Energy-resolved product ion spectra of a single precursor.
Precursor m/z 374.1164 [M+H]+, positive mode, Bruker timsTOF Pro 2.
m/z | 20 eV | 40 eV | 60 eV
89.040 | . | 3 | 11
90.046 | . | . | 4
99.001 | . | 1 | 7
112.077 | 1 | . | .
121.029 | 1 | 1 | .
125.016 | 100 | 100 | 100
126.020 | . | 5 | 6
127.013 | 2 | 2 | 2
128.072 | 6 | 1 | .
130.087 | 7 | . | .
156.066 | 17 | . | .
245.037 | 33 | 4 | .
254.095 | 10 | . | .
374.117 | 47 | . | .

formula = C20H20ClNO4
name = 1-{2-[(2-chlorophenyl)methoxy]benzoyl}piperidine-4-carboxylic acid
smiles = O=C(O)C1CCN(C(=O)c2ccccc2OCc2ccccc2Cl)CC1
